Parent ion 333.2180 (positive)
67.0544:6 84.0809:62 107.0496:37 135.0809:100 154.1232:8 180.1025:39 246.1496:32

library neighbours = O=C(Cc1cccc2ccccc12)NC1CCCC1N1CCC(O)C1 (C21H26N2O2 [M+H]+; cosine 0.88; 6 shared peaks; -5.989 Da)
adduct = [M+H]+
neutral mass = 332.2100
candidate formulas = C19H28N2O3 (+2.2 ppm), C18H33ClO3 (-3.3 ppm), C14H29ClN6O (+4.8 ppm), C14H28F4N2O2 (+6.1 ppm), C16H29F5O (-9.4 ppm); 19 CHNOPSFCl formulas within 10 ppm
formula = C19H28N2O3
fragments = 246.1496 C15H20NO2+; 180.1025 C10H14NO2+; 135.0809 C9H11O+; 107.0496 C7H7O+; 84.0809 C5H10N+
diagnostic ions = 107.0496 = hydroxybenzyl
smiles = C1CC(O)CN1C1CCCC1NC(=O)Cc1ccc(OCC)cc1
instrument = Bruker timsTOF Pro 2
collision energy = 40 eV
ccs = 187.6
